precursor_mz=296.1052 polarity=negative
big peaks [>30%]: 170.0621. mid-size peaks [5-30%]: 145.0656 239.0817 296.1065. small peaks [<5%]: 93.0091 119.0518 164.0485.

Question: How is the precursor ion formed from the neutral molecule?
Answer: [M-H]-
Question: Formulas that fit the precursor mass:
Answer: C10H21Cl2N5O (+0.5 ppm), C16H15N3O3 (+3.8 ppm), C14H17F2N3S (+4.5 ppm), C8H19N5O5S (+6.0 ppm), C12H19F3NO2P (+6.5 ppm); 32 CHNOPSFCl formulas within 10 ppm
Question: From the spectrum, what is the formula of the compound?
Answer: C16H15N3O3
Question: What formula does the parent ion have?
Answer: C16H14N3O3-
Question: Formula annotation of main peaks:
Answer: 239.0817 C14H11N2O2-, 164.0485 C7H6N3O2-, 145.0656 C10H9O-, 119.0518 C8H7O-, 93.0091 C4HN2O-
Question: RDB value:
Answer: 11
Question: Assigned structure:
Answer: CNC(=O)c1cnc(C=Cc2ccc3c(c2)CCO3)[nH]c1=O
Question: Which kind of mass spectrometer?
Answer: Bruker timsTOF Pro 2
Question: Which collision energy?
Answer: 40 eV
Question: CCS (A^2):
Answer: 173.3
